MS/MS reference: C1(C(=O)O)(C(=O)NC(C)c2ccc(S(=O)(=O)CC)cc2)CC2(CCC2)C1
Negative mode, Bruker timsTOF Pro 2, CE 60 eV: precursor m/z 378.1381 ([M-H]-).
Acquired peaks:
242.119|100 <C15H16NO2->
226.124|9 <C15H16NO->
214.088|15 <C13H12NO2->
182.028|9 <C8H8NO2S->
174.056|23 <C10H8NO2->
169.033|4 <C8H9O2S->
139.993|10 <C6H4O2S->
134.061|11 <C8H8NO->
118.066|22 <C8H8N->
118.029|3
93.002|5 <C2H5O2S->
Collision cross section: 197.9
